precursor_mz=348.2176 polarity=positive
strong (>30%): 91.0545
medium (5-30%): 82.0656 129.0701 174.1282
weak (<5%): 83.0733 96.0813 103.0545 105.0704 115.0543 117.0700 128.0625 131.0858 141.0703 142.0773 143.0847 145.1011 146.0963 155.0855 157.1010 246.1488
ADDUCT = [M+H]+
FORMULA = C20H29NO4
FRAGMENTS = 174.1282 C12H16N+; 129.0701 C10H9+; 91.0545 C7H7+
NAME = 1-[3-(hydroxymethyl)-3-phenylpiperidin-1-yl]-3-(oxan-4-yloxy)propan-1-one
SMILES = C1CCC(CO)(c2ccccc2)CN1C(=O)CCOC1CCOCC1
INSTRUMENT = Bruker timsTOF Pro 2
COLLISION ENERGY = 60 eV
CCS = 186.9
